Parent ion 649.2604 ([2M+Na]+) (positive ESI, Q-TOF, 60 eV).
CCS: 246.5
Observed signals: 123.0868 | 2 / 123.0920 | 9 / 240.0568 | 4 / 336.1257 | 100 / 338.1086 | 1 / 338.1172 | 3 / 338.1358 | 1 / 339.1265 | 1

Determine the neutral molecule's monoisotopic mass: 313.1361. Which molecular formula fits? C16H19N5S. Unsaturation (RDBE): 10. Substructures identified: thioether, benzene ring, pyrazole. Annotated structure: Cc1cc(C)n(CCSc2nnc(-c3ccccc3)n2C)n1.
